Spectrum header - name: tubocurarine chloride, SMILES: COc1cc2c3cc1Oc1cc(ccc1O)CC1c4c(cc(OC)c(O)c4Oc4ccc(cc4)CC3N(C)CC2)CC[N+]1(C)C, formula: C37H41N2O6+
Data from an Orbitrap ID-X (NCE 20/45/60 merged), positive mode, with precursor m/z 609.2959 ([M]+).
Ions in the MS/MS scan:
strong (>30%): 58.065 [C3H8N+] 174.092
medium (5-30%): 176.107 192.102 266.119 284.129 295.121 297.137 310.145 386.177 609.298 [C37H41N2O6+]
weak (<5%): 146.096 160.076 175.099 177.079 296.129
